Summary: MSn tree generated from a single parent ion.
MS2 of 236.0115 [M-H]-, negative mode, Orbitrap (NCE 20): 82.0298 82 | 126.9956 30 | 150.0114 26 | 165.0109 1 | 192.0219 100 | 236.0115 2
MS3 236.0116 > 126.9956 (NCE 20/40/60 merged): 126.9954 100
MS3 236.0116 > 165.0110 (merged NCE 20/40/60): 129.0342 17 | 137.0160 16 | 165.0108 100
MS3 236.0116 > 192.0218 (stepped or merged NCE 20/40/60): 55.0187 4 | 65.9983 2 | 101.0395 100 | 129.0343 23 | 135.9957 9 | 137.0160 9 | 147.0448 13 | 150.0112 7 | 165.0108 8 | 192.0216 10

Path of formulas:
C11H7ClNO3- -(CO2)-> C10H7ClNO-
Which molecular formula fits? C11H8ClNO3. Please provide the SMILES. Cc1onc(-c2ccccc2Cl)c1C(=O)O.
